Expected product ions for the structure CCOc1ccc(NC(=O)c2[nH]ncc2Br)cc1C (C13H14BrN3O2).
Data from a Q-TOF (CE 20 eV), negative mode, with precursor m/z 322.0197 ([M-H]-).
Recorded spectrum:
1) (78.920 4) (Br-)
2) (144.941 67) (C3H2BrN2-)
3) (170.049 3)
4) (292.980 64) (C11H8BrN3O2-)
5) (293.989 2) (C11H9BrN3O2-)
6) (322.020 100) (C13H13BrN3O2-)
